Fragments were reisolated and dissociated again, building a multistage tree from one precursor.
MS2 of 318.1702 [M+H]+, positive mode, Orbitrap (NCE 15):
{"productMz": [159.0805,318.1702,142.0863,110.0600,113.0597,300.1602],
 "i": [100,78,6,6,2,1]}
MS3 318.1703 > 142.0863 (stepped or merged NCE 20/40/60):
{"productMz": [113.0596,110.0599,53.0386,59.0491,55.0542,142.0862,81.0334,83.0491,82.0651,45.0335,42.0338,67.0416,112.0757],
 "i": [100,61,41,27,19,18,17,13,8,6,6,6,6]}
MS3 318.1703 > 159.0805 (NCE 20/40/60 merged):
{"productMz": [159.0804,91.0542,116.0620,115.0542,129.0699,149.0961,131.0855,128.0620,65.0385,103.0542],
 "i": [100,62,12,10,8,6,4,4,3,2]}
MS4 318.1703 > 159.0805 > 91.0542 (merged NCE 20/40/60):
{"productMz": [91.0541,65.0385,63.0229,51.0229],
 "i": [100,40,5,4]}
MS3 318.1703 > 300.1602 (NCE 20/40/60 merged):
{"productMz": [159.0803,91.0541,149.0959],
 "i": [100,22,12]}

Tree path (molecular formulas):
C18H24NO4+ -(C11H12O2)-> C7H12NO2+
C18H24NO4+ -(C7H13NO3)-> C11H11O+ -(C4H4O)-> C7H7+
C18H24NO4+ -(H2O)-> C18H22NO3+
{"formula": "C18H23NO4", "smiles": "COCC1(C(=O)O)CCN(C(=O)c2ccc3c(c2)CCCC3)C1"}
